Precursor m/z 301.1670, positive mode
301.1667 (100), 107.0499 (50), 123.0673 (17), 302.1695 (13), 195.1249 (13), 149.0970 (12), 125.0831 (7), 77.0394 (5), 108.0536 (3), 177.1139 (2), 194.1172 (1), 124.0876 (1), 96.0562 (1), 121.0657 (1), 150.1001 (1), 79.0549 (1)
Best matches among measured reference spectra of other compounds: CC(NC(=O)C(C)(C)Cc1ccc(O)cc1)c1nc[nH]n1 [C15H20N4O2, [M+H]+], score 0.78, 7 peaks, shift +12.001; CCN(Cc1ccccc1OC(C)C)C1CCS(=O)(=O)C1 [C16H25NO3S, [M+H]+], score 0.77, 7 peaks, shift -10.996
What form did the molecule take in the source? [M+H]+
Which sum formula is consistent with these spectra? C16H20N4O2
Substructures: amide, phenol, benzene ring
What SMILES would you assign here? CC(C)(Cc1ccc(O)cc1)C(=O)N1CCn2ncnc2C1
MS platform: Bruker timsTOF Pro 2
Energy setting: 20/40/60 eV combined
Collision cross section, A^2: 163.0
